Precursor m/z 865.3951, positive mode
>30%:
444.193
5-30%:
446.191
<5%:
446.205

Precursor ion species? [2M+Na]+. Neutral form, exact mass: 421.2035. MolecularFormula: C21H31N3O4S. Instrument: Bruker timsTOF Pro 2. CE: 40 eV. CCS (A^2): 280.1.
